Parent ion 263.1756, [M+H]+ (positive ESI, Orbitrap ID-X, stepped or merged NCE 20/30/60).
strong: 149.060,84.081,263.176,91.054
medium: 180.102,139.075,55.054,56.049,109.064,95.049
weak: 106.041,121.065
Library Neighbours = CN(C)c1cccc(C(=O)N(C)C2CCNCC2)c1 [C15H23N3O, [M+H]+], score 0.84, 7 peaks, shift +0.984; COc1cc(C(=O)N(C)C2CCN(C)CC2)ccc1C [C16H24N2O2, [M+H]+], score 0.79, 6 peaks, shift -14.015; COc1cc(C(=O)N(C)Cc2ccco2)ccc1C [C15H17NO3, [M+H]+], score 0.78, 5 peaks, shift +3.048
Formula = C15H22N2O2
Groups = amide; methoxy; secondary amine; benzene ring; piperidine
Smiles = COc1cc(C(=O)N(C)C2CCNCC2)ccc1C
